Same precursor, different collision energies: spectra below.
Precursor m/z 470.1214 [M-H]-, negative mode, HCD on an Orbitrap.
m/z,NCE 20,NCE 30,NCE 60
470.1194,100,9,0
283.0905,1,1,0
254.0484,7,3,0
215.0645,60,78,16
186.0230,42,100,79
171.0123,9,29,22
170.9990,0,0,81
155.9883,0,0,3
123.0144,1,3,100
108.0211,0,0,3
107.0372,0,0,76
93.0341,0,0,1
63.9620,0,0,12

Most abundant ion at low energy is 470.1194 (C23H24N3O4S2-); at high energy it is 123.0144 (C6H5NS-).
FRAGMENTS	215.0645 C12H11N2S-; 186.0230 C7H8NO3S-; 171.0123 C7H7O3S-; 170.9990 C6H5NO3S-; 123.0144 C6H5NS-; 63.9620 O2S-
FORMULA	C23H25N3O4S2
SMILES	COc1ccc(S(=O)(=O)NCCCC(=O)Nc2ccc(Sc3ccc(N)cc3)cc2)cc1
NAME	BI-6C9
